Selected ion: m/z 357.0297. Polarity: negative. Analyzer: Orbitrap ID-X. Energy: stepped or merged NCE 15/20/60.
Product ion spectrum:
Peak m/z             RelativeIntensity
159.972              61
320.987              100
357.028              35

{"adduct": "[M+Cl]-", "neutral_mass": "322.0599", "candidate_formulas": "C12H13F3N2O3S (+1.2 ppm), C11H15ClF4O4 (+2.5 ppm), C7H14ClF3N6OS (+3.9 ppm); 46 CHNOPSFCl formulas within 5 ppm", "formula": "C12H13F3N2O3S", "smiles": "O=S(=O)(C1CC1)N1CC(Oc2ccnc(C(F)(F)F)c2)C1"}
